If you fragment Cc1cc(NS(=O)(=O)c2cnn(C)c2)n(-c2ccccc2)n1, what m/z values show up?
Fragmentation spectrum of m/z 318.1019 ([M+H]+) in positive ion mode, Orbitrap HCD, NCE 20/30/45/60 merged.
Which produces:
large [>30%]: [145.076 [C9H9N2+] 172.087 [C10H10N3+] 318.102 [C14H16N5O2S+]]
medium [5-30%]: [92.049 130.065 131.060 132.068 145.006 [C4H5N2O2S+] 155.060 [C10H7N2+] 156.068 [C10H8N2+] 173.095 [C10H11N3+] 236.049 [C10H10N3O2S+]]
small [<5%]: [42.034 104.049 129.057 144.081]
